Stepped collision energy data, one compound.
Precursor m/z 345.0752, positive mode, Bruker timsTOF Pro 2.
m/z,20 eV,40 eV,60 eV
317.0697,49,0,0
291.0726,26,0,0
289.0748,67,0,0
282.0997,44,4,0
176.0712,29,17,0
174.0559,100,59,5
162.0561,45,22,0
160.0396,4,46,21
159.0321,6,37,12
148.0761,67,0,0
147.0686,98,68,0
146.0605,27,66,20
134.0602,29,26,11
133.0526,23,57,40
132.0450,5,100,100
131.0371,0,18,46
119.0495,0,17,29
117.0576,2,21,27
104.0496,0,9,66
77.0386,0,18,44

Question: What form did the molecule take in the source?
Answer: [M+H]+
Question: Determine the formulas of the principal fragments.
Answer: 77.0386 C6H5+
Question: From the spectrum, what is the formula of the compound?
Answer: C16H13ClN4O3
Question: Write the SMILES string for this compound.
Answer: c1(Cl)cccc(NC(=O)c2cn(-c3cccc(OC)c3)nn2)c1O
